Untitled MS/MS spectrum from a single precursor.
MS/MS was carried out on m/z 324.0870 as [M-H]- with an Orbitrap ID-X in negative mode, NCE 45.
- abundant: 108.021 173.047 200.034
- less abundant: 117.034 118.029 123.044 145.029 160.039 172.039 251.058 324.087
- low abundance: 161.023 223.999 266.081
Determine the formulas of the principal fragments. 200.034 C11H6NO3-; 172.039 C10H6NO2-; 160.039 C9H6NO2-; 145.029 C9H5O2-; 123.044 C7H7O2-; 118.029 C7H4NO-; 117.034 C8H5O-; 108.021 C6H4O2-. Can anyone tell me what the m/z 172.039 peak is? C10H6NO2-. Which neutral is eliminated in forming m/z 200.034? C7H8O2. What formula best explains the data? C18H15NO5. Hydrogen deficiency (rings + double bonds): 12. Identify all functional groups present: amide, methoxy, benzene ring. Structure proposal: COc1ccc(OCC(=O)Nc2cc(=O)oc3ccccc23)cc1.
